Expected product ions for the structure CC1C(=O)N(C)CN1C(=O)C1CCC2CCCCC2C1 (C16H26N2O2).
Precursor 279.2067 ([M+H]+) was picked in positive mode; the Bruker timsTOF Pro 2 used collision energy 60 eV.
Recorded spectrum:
67.055, 0.05 [C5H7+]; 77.039, 0.09; 79.055, 0.25 [C6H7+]; 81.070, 0.89 [C6H9+]; 91.054, 0.12 [C7H7+]; 93.070, 0.09 [C7H9+]; 95.086, 1.00 [C7H11+]; 105.070, 0.06 [C8H9+]; 109.101, 0.02 [C8H13+]; 137.134, 0.03 [C10H17+]
